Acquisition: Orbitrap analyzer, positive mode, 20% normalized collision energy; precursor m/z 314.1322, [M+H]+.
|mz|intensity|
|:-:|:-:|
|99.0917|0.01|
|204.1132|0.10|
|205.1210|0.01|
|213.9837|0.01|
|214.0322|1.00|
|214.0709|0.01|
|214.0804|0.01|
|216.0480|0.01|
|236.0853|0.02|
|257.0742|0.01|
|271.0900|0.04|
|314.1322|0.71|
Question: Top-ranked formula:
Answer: C17H19N3OS
Question: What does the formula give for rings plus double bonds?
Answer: 10
Question: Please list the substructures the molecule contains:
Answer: amide, tertiary amine, benzene ring, pyridine, piperazine
Question: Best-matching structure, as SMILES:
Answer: CN1CCN(C(=O)c2cccnc2Sc2ccccc2)CC1
